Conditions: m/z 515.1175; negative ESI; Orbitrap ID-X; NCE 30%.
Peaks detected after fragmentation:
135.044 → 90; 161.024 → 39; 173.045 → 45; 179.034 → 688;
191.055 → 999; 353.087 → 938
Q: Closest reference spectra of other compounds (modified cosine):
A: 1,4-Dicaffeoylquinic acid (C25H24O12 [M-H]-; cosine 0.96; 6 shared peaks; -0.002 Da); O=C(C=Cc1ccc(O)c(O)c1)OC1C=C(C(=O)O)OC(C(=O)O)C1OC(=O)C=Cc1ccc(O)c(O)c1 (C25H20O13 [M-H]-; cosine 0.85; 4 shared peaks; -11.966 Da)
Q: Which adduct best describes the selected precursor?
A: [M-H]-
Q: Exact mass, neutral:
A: 516.1268
Q: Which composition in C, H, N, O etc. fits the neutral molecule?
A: C25H24O12
Q: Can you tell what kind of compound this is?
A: Organooxygen compounds / Alcohols and polyols
Q: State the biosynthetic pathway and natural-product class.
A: Shikimates and Phenylpropanoids > Phenylpropanoids (C6-C3)
Q: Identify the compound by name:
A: Dicaffeoylquinic acid
Q: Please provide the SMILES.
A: O=C(C=Cc1ccc(O)c(O)c1)OC1CC(O)(C(=O)O)CC(OC(=O)C=Cc2ccc(O)c(O)c2)C1O
Q: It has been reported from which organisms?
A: Ipomoea batatas, Solidago canadensis, among others
